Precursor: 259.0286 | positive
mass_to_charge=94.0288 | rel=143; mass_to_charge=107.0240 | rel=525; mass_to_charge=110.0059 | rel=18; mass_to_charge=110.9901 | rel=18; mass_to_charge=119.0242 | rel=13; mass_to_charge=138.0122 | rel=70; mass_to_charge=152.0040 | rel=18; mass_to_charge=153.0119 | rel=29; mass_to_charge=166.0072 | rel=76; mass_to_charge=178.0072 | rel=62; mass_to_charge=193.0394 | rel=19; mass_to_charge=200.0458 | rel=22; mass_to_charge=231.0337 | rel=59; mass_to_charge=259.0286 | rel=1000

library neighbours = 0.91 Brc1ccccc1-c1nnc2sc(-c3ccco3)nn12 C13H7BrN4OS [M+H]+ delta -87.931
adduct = [M+H]+
formula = C11H6N4O2S
neutral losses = CO (carbon monoxide) to 231.0337
rdbe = 11
smiles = c1coc(-c2nn3c(-c4ccco4)nnc3s2)c1
instrument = Orbitrap ID-X
collision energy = NCE 20
